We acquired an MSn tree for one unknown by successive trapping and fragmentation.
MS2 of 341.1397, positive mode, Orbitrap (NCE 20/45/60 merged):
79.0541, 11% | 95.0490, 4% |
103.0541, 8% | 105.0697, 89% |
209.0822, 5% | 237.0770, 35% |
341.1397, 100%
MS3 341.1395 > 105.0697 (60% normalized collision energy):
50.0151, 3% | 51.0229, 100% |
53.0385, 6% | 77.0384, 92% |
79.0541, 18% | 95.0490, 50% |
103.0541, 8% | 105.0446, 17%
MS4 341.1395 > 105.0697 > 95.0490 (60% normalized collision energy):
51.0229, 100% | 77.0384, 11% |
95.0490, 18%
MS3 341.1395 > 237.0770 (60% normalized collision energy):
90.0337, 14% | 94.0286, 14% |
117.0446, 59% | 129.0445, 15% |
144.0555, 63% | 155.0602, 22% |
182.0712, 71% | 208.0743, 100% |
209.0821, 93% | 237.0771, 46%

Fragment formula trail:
C21H17N4O+ -(C13H8N4O)-> C8H9+
C21H17N4O+ -(C8H8)-> C13H9N4O+
ADDUCT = [M+H]+
FORMULA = C21H16N4O
SMILES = c1ccc(CCn2c(-c3ccco3)nc3nc4ccccc4nc32)cc1
